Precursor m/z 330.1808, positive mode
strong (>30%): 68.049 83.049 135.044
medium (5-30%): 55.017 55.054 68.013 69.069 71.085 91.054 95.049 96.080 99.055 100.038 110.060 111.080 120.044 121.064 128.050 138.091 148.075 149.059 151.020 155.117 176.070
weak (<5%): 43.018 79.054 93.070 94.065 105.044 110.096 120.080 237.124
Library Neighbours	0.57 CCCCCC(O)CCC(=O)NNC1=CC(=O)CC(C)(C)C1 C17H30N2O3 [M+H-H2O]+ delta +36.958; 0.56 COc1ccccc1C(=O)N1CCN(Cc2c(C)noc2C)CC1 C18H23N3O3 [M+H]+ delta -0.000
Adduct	[M+H]+
Formula	C18H23N3O3
Fragments	176.070 C10H10NO2+; 155.117 C8H15N2O+; 99.055 C4H7N2O+; 83.049 C5H7O+; 71.085 C5H11+; 68.049 C4H6N+; 68.013 C3H2NO+; 55.054 C4H7+
Smiles	CC1(C)CC(=O)CC(=NNC(=O)CCC(=O)Nc2ccccc2)C1
Instrument	Orbitrap ID-X
Collision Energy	60% (normalized)
